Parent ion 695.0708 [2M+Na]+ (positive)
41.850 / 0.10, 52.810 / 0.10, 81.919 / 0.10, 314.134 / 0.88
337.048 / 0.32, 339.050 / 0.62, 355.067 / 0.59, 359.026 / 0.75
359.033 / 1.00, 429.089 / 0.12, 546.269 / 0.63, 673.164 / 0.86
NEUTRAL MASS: 336.0402
FORMULA: C15H13FN2O2S2
GROUPS: benzene ring, thiophene, aryl fluoride
NAME: 3-{[1-(2-fluorophenyl)ethanesulfinyl]methyl}-5-(thiophen-3-yl)-1,2,4-oxadiazole
SMILES: c1cccc(C(C)S(=O)Cc2noc(-c3ccsc3)n2)c1F
INSTRUMENT: Bruker timsTOF Pro 2
COLLISION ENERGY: 20 eV
CCS: 238.8
